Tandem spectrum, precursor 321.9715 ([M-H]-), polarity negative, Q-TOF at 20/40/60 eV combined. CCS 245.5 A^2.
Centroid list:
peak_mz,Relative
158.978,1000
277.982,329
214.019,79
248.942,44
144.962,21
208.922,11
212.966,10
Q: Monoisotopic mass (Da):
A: 322.9786
Q: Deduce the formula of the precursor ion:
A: C11H10Cl2NO4S-
Q: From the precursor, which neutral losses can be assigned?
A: CO2 (carbon dioxide) to 277.982
Q: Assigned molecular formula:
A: C11H11Cl2NO4S
Q: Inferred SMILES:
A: c1cc(S(=O)(=O)NC2(CC(=O)O)CC2)cc(Cl)c1Cl
